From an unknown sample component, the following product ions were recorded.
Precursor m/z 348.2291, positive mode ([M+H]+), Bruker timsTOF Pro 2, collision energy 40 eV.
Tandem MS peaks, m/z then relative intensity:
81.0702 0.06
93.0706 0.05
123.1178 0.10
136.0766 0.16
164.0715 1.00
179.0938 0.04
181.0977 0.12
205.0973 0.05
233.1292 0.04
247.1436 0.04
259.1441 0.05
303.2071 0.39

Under [M+H]+, neutral M equals 348.2291 - 1.0073 = 347.2218 Da.
20 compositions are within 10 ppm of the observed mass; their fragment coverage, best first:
C19H29N3O3 +2.7 ppm, 100%
C12H29N9OS +0.7 ppm, 94%
C14H30ClN7O +5.1 ppm, 91%
C14H27F2N7O -7.8 ppm, 71%
C16H31ClFN5 -9.7 ppm, 67%
Best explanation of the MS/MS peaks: C19H29N3O3 (+2.7 ppm, RDBE 7).
Fragment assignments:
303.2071 C18H27N2O2+, loss of formamide (or NH3 + CO) (CH3NO)
181.0977 C9H13N2O2+, loss of C10H17NO
164.0715 C9H10NO2+, loss of C10H20N2O
136.0766 C8H10NO+, loss of C11H20N2O2
123.1178 C9H15+, loss of C10H15N3O3
Record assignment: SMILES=CC(C)c1cc(C(=O)N2CCCC(CC(C)(C)C(N)=O)C2)cc(O)n1; formula=C19H29N3O3
